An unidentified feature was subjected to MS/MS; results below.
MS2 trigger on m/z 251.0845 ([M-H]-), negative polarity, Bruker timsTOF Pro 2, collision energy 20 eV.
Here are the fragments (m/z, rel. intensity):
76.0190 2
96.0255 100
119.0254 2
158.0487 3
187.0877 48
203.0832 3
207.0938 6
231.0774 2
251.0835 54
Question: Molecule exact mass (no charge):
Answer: 252.0910
Question: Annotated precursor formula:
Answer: C12H12FN2O3-
Question: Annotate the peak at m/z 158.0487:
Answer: C9H6N2O-
Question: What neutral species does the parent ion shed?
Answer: CO2 (carbon dioxide) to 207.0938
Question: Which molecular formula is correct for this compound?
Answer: C12H13FN2O3
Question: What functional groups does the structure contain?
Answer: carboxylic acid, amide, pyridine, aryl fluoride
Question: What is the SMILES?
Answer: O=C(NC1(C(=O)O)CCCC1)c1ccncc1F
